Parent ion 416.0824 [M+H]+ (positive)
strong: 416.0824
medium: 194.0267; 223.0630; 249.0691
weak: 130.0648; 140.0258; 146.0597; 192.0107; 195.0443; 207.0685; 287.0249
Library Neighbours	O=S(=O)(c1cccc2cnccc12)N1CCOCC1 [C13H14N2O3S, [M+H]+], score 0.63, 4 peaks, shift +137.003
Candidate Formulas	C20H18ClN3O3S (-1.5 ppm), C14H18F4N3O3PS (+2.1 ppm), C21H13N5O3S (+2.9 ppm), C12H25Cl2F2N3O2S2 (+4.3 ppm); 116 CHNOPSFCl formulas within 5 ppm
Formula	C20H18ClN3O3S
Fragments	287.0249 C11H12ClN2O3S+; 249.0691 C12H13N2O2S+; 223.0630 C11H12ClN2O+; 194.0267 C9H8NO2S+; 140.0258 C7H7ClN+
Smiles	n1ccc2c(S(=O)(=O)N(C)C3CCN(c4ccccc4Cl)C3=O)cccc2c1
Instrument	Orbitrap ID-X
Collision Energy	NCE 20
